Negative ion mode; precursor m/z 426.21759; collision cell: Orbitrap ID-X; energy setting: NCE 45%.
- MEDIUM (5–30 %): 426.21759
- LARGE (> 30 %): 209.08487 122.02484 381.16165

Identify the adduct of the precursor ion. [M-H]-
Calc. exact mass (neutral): 427.2260
Write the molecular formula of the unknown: C27H29N3O2
Fragment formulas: 381.16165 C25H21N2O2-, 209.08487 C14H11NO-
What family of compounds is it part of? Anilides
Output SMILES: Cc1ccccc1C(=O)Nc1ccc(C(=O)N2CCCC(N(C)C)c3ccccc32)cc1
Name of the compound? Mozavaptan
